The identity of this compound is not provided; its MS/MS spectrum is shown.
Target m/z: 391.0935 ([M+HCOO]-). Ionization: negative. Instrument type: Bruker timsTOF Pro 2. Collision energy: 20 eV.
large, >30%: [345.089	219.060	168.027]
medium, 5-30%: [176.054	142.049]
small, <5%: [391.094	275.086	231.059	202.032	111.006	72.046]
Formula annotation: C15H17F3N2O2S
Propose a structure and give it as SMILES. c12ccccc1c(C(C)NC(=O)NCCC(O)C(F)(F)F)cs2
Known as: 1-[1-(1-benzothiophen-3-yl)ethyl]-3-(4,4,4-trifluoro-3-hydroxybutyl)urea
